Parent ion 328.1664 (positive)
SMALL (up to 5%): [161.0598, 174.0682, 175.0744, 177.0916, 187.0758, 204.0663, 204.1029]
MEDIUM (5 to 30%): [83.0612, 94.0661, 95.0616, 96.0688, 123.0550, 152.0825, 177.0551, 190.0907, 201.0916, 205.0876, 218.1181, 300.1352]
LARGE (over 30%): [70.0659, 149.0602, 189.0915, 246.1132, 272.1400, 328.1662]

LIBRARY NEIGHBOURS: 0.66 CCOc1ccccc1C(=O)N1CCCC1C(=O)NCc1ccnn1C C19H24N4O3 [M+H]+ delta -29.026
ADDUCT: [M+H]+
FORMULA: C18H21N3O3
SMILES: Cc1nccn1CC(=O)N1CCCC1c1cccc2c1OCCO2
INSTRUMENT: Bruker timsTOF Pro 2
COLLISION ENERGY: 40 eV
CCS: 178.7
